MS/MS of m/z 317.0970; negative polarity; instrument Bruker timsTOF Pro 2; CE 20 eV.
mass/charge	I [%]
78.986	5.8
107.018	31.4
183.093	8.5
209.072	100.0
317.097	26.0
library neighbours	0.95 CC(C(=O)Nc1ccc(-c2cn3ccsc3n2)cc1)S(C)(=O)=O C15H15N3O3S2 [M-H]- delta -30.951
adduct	[M-H]-
neutral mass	318.1038
candidate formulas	C12H21ClF2O5 (-0.9 ppm), C16H18N2O3S (+1.5 ppm), C16H16ClFN4 (-1.5 ppm), C12H22F3O2PS (+3.9 ppm), C18H19ClO3 (+6.3 ppm); 64 CHNOPSFCl formulas within 10 ppm
formula	C16H18N2O3S
fragments	209.072 C13H9N2O-, 183.093 C12H11N2-, 107.018 C3H7O2S-, 78.986 CH3O2S-
smiles	CC(C(=O)Nc1ccccc1Nc1ccccc1)S(C)(=O)=O
